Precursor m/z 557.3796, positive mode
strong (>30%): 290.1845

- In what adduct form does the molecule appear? [2M+Na]+
- Molecular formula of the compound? C14H25N3O2
- Product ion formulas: 290.1845 C14H25N3NaO2+
- Calculate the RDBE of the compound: 4
- Instrument: Bruker timsTOF Pro 2
- CE: 60 eV
- CCS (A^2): 229.7
